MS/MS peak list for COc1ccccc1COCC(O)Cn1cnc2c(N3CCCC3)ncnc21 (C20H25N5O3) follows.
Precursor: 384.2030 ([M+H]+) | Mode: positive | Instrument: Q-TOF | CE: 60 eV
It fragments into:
LARGE (30-100%): 91.0547, 148.0623, 190.1095
MEDIUM (5-30%): 93.0703, 121.0652, 136.0624, 188.0941, 202.1095, 203.1164, 262.1304
SMALL (0-5%): 121.0511, 134.0594, 160.0618
